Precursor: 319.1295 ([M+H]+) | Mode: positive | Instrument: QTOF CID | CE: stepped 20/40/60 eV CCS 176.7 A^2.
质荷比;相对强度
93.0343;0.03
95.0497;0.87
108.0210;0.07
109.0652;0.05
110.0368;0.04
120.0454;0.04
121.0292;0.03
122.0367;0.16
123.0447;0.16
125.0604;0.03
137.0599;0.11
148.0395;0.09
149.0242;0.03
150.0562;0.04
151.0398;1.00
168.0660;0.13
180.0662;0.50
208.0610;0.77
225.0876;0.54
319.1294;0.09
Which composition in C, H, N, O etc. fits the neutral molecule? C16H18N2O5
Q: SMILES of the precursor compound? COc1cc(C(=O)NCCc2ccco2)ccc1OCC(N)=O
